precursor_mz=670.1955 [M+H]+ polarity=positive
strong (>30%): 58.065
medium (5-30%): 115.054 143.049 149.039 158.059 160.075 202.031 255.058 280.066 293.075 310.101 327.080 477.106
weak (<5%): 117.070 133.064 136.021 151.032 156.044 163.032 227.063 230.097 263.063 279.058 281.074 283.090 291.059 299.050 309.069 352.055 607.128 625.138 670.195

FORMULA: C35H32FN5O4S2
FRAGMENTS: 327.080 C17H15N2O3S+, 310.101 C17H16N3OS+, 293.075 C17H13N2OS+, 160.075 C10H10NO+, 58.065 C3H8N+
SMILES: CN(C)CC#Cc1ccc(OCCCc2sc(N3CCc4cccc(C(=O)Nc5nc6ccccc6s5)c4C3)nc2C(=O)O)c(F)c1
INSTRUMENT: Orbitrap ID-X
COLLISION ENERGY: stepped or merged NCE 20/30/60
